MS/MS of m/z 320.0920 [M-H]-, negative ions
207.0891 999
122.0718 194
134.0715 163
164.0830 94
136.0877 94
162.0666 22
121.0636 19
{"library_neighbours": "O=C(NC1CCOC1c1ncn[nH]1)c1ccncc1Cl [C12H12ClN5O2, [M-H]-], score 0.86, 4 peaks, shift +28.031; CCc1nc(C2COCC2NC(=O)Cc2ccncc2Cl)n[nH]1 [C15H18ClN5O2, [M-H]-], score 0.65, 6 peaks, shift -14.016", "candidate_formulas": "C14H16ClN5O2 (+0.1 ppm), C13H21Cl2N3O2 (-5.6 ppm), C10H11F4N7O (+9.8 ppm); 63 CHNOPSFCl formulas within 10 ppm", "formula": "C14H16ClN5O2", "fragments": "207.0891 C9H11N4O2-, 134.0715 C7H8N3-, 122.0718 C6H8N3-", "groups": "amide, pyridine, aryl chloride", "smiles": "CCc1nc(C2COCC2NC(=O)c2ccncc2Cl)n[nH]1", "instrument": "Bruker timsTOF Pro 2", "collision_energy": "40 eV", "ccs": "173.3"}
